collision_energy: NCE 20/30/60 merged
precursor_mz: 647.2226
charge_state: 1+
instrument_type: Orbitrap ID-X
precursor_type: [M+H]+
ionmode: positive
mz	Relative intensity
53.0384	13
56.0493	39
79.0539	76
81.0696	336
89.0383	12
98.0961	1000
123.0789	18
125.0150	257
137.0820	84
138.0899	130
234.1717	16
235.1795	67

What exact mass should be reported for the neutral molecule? 646.2163
What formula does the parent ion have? C30H40ClN6O4S2+
Give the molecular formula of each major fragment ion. 125.0150 C7H6Cl+; 98.0961 C6H12N+; 81.0696 C6H9+
Which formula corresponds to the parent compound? C30H39ClN6O4S2
Determine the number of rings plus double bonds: 14
Any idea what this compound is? Deltasonamide 2
Can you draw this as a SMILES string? C1CCC(N(Cc2ccc(Cl)cc2)S(=O)(=O)c2ccc(S(=O)(=O)N(Cc3ccnc(NC)n3)C3CCC(N)CC3)cc2)C1
